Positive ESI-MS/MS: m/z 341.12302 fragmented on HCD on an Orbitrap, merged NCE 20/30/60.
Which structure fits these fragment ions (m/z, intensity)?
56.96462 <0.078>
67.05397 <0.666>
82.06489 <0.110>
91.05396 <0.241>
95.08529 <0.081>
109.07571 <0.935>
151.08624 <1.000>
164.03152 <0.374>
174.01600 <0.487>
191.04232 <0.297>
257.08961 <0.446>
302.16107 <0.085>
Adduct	[M+H]+
Formula	C15H15F3N4O2
Smiles	Cc1nc(C2(NC(=O)c3ccc(C(F)(F)F)nc3)CCCC2)no1
